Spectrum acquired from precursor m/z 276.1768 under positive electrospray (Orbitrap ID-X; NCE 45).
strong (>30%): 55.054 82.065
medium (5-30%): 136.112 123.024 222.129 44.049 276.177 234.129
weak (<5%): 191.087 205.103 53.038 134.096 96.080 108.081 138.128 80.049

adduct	[M+H]+
candidate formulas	C17H22FNO (+3.6 ppm), C9H21N7O3 (-3.9 ppm), C17H25NS (-4.5 ppm); 4 CHNOPSFCl formulas within 5 ppm
formula	C17H22FNO
fragments	136.112 C9H14N+, 82.065 C5H8N+, 55.054 C4H7+
class	Carbonyl compounds
smiles	O=C(CC1CCN(CC2CC2)CC1)c1ccc(F)cc1
